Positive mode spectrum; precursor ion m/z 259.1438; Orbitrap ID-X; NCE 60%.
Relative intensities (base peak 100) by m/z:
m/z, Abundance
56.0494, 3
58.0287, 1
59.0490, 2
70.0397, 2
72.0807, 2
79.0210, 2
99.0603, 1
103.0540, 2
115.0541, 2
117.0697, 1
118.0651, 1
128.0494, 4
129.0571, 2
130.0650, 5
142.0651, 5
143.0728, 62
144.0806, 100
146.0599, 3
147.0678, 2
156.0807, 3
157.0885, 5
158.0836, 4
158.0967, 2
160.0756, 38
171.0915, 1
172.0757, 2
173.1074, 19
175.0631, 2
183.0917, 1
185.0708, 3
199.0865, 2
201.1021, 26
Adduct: [M+H]+
Formula: C15H18N2O2
Smiles: Cc1cc(C(=O)N(C)C(C)CO)c2ccccc2n1
